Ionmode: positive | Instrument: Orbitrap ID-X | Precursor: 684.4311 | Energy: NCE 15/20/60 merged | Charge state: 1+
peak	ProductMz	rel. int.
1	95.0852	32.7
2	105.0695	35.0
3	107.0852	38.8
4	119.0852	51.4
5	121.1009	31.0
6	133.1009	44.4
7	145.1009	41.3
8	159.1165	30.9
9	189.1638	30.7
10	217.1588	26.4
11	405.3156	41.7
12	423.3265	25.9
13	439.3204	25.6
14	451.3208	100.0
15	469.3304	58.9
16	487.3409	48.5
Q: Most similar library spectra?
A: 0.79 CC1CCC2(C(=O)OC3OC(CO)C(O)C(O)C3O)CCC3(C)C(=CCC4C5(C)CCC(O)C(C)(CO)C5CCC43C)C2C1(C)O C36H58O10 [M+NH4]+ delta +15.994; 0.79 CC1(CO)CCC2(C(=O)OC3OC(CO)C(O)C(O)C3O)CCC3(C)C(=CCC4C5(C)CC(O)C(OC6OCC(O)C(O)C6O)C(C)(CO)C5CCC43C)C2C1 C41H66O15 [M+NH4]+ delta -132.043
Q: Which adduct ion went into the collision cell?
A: [M+NH4]+
Q: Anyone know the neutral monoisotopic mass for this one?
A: 666.3979
Q: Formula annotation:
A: C36H58O11
Q: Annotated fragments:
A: 487.3409 C30H47O5+, 469.3304 C30H45O4+, 451.3208 C30H43O3+, 133.1009 C10H13+, 119.0852 C9H11+
Q: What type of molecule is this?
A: Prenol lipids / Terpene glycosides
Q: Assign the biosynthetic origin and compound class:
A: Terpenoids / Triterpenoids
Q: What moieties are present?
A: ester; alcohol; glycoside
Q: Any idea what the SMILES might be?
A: CC1(C)CCC2(C(=O)OC3OC(CO)C(O)C(O)C3O)CCC3(C)C(=CCC4C5(C)CC(O)C(O)C(C)(CO)C5C(O)CC43C)C2C1
Q: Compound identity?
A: chebuloside II
Q: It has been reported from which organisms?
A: Siphoneugena densiflora, Combretum quadrangulare, Terminalia macroptera, Terminalia chebula and 2 more
